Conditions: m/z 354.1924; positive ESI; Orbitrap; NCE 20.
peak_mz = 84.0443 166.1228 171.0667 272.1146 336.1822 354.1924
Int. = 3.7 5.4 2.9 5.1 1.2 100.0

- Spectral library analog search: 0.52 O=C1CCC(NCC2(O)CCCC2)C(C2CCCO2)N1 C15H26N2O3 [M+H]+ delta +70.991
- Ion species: [M+H]+
- Formula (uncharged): C19H23N5O2
- Fragment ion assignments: 272.1146 C13H14N5O2+; 166.1228 C10H16NO+; 84.0443 C4H6NO+
- Structure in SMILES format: [nH]1ccnc1-c1cc(C(=O)NC2CCN(C3CCCCC3)C2=O)ccn1
